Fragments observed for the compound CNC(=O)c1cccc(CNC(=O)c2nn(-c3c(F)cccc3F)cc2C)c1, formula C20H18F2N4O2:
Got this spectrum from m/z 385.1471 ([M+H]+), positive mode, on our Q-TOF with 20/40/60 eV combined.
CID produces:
<p m="221.053" h="100"/>, <p m="354.106" h="83"/>, <p m="148.076" h="55"/>, <p m="119.050" h="40"/>, <p m="385.148" h="21"/>, <p m="91.055" h="18"/>, <p m="140.031" h="14"/>, <p m="120.081" h="7"/>, <p m="173.052" h="6"/>, <p m="311.099" h="4"/>, <p m="166.046" h="4"/>, <p m="342.141" h="4"/>, <p m="153.044" h="3"/>, <p m="368.123" h="3"/>, <p m="120.025" h="3"/>, <p m="193.057" h="2"/>, <p m="187.087" h="2"/>, <p m="77.038" h="2"/>, <p m="144.081" h="2"/>
Ion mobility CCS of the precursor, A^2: 184.4
